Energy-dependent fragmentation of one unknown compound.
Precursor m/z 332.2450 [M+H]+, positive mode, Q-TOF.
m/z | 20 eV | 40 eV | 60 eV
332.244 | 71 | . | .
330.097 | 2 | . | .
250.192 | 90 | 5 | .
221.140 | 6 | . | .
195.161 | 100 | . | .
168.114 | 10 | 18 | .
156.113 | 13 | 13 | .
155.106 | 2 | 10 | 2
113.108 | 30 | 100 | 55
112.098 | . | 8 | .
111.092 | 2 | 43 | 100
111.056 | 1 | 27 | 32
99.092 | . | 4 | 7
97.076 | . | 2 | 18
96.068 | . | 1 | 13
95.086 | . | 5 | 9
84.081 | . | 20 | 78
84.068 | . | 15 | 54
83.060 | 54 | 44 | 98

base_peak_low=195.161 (C10H19N4+); base_peak_high=111.092 (C6H11N2+)
{"formula": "C18H29N5O", "smiles": "CCN1CCN(C(=O)NCCC2=CCCC2)CC1c1nccn1C"}
